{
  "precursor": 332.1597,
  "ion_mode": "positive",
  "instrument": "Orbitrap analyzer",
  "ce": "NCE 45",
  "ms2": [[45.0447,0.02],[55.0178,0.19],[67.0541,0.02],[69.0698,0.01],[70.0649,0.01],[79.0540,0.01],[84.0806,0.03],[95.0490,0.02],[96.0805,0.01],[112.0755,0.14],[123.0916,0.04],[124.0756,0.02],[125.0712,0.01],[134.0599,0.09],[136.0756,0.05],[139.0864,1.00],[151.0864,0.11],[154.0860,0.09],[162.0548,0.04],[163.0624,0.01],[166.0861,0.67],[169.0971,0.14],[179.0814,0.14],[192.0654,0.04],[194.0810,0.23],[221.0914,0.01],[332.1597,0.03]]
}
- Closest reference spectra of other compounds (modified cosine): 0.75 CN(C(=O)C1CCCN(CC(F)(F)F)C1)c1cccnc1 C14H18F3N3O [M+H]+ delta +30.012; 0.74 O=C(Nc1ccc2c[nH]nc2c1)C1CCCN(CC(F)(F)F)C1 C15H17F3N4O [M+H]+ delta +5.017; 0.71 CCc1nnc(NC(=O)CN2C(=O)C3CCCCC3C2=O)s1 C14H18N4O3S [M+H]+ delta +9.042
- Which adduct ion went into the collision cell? [M+H]+
- Candidate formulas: C11H22N7O3P (+0.8 ppm), C17H21N3O4 (-2.4 ppm), C17H24ClF2NO (+2.9 ppm), C16H24F2NO2P (+3.5 ppm); 20 CHNOPSFCl formulas within 5 ppm
- Write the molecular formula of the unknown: C17H21N3O4
- Precursor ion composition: C17H22N3O4+
- Suggested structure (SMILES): COc1cc(NC(=O)Cn2cnc(C(C)C)cc2=O)cc(OC)c1
